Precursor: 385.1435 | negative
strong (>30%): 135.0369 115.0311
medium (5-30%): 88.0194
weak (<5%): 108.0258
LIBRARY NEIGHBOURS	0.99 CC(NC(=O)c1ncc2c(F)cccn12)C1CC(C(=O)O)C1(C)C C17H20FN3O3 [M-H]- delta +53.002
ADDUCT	[M-H]-
FORMULA	C18H19FN6O3
SMILES	Cn1c(N2CCC(NC(=O)c3ncc4c(F)cccn34)C2)cc(=O)n(C)c1=O
INSTRUMENT	Bruker timsTOF Pro 2
COLLISION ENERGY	60 eV
CCS	196.2
